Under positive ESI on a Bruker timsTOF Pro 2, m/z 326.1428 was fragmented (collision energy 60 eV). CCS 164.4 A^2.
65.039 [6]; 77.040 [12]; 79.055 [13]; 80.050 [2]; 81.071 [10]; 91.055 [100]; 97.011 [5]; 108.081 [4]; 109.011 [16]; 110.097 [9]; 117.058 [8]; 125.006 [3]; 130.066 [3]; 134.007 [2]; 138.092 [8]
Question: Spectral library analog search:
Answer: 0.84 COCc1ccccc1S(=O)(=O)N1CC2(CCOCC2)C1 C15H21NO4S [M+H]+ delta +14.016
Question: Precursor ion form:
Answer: [M+H]+
Question: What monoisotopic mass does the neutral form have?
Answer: 325.1348
Question: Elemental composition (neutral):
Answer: C16H23NO4S
Question: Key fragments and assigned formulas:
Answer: 109.011 C6H5S+, 91.055 C7H7+, 79.055 C6H7+
Question: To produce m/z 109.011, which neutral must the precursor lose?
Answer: C10H19NO4
Question: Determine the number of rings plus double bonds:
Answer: 6
Question: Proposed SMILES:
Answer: COCc1ccccc1S(=O)(=O)N1CCOCC2(CCC2)C1
